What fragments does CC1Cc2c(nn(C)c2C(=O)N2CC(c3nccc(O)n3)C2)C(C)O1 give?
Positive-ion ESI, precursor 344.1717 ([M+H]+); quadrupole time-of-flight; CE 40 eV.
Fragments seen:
major [30-100%]: 149.072 [C8H9N2O+]. moderate [5-30%]: 121.077 [C7H9N2+]	123.056 [C6H7N2O+]	135.057 [C7H7N2O+]	147.093 [C9H11N2+]	175.087 [C10H11N2O+]	193.098 [C10H13N2O2+]	222.124 [C11H16N3O2+]. minor [0-5%]: 80.050	94.066	153.067 [C7H9N2O2+]	178.098 [C9H12N3O+].
Ion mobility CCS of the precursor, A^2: 186.4
